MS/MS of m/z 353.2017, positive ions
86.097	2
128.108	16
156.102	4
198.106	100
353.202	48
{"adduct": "[M+H]+", "formula": "C17H28N4O2S", "precursor_ion": "C17H29N4O2S+", "fragments": "198.106 C9H16N3S+; 156.102 C8H14NO2+; 128.108 C7H14NO+", "smiles": "CCc1cnc(N2CCN(C(=O)C(NC(C)=O)C(C)CC)CC2)s1", "instrument": "Bruker timsTOF Pro 2", "collision_energy": "20 eV", "ccs": "179.8"}
